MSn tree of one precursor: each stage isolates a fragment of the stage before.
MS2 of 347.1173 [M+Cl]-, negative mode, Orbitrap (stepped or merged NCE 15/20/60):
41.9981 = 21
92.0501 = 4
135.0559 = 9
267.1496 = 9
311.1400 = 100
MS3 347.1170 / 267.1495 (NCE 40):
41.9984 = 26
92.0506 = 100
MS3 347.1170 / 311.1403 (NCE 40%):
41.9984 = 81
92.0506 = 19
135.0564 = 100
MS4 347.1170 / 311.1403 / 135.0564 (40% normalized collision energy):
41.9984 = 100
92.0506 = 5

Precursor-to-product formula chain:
C18H20ClN2O3-, minus CHClO2 gives C17H19N2O-
C18H20ClN2O3-, minus ClH gives C18H19N2O3-, minus C11H12O2 gives C7H7N2O-
What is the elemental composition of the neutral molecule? C18H20N2O3
Suggested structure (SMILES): Cc1ncc(C(=O)O)cc1C(=O)NCc1ccc(C(C)C)cc1
